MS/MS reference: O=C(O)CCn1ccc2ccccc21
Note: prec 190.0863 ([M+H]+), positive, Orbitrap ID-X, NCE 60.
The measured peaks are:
91.054	27
95.049	78
103.054	263
117.057	64
128.049	36
130.065	999
146.060	24
